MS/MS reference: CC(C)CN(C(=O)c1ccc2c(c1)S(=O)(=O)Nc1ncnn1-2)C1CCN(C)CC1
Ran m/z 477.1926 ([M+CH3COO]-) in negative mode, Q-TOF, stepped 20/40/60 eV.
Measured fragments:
417.1729 = 1.00; 353.2075 = 0.57;
256.1190 = 0.18; 309.1405 = 0.10;
298.1879 = 0.08; 298.1960 = 0.07;
170.0582 = 0.07; 357.1926 = 0.06;
156.0443 = 0.06; 354.2165 = 0.05;
188.0478 = 0.04; 212.0552 = 0.02
